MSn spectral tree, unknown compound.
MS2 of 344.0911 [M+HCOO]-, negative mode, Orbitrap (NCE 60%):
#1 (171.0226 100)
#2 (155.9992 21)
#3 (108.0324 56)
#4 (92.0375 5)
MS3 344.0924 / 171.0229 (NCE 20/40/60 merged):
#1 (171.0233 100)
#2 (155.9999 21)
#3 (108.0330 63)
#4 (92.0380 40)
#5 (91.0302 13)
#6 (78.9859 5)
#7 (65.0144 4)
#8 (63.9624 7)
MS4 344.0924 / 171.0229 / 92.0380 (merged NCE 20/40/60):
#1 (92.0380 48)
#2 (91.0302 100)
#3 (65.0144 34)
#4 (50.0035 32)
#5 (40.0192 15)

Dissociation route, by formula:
C13H18N3O6S-, minus C7H11NO4 gives C6H7N2O2S-, minus CH3O2S gives C5H4N2-
Suggest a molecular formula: C12H17N3O4S. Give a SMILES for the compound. CS(=O)(=O)c1ccc(NC(=O)NC2CCOCC2)cn1.
